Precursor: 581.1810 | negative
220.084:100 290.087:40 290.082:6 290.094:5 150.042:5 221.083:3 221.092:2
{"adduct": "[2M-H]-", "formula": "C10H12F3N5O2", "precursor_ion": "C20H23F6N10O4-", "fragments": "290.087 C10H11F3N5O2-, 220.084 C9H10N5O2-, 150.042 C5H4N5O-", "smiles": "CCC(O)(Cn1cnc2c(nnn2C)c1=O)C(F)(F)F", "instrument": "Bruker timsTOF Pro 2", "collision_energy": "20 eV", "ccs": "207.6"}
